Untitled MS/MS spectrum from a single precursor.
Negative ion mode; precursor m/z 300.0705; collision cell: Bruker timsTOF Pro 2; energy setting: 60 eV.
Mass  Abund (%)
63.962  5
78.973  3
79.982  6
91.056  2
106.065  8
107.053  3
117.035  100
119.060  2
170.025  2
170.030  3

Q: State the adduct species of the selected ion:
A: [M-H]-
Q: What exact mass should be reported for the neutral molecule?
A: 301.0773
Q: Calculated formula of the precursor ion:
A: C16H14NO3S-
Q: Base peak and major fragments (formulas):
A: 117.035 C8H5O-, 79.982 H2NO2S-, 63.962 O2S-
Q: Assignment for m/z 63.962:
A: O2S-
Q: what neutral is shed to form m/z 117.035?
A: C8H9NO2S
Q: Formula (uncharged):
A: C16H15NO3S
Q: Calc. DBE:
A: 10
Q: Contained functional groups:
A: sulfonamide; benzene ring; furan
Q: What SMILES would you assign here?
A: Cc1ccc(S(=O)(=O)NCc2cc3ccccc3o2)cc1
